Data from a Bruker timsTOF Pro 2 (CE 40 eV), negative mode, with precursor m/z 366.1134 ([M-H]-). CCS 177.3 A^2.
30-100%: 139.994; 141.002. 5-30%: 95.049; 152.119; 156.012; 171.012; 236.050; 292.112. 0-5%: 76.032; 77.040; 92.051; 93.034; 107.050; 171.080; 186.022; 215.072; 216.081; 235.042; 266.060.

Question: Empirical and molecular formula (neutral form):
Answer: C16H21N3O5S
Question: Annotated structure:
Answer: CCC(C)n1nc(NS(=O)(=O)c2ccc(OC)c(C(=O)O)c2)cc1C
